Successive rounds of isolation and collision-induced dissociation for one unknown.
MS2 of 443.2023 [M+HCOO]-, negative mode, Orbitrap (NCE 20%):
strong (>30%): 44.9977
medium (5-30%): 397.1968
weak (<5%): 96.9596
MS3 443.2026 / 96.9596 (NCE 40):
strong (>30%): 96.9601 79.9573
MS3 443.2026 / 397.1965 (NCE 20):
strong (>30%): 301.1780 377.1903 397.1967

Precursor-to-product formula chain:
C19H26F3N6O3-, minus CH2O2 gives C18H24F3N6O-
Elemental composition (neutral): C18H25F3N6O. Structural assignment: CCCN(CCC)C(=O)c1cc2n(n1)C(C(F)(F)F)CC(c1cnn(C)c1)N2.
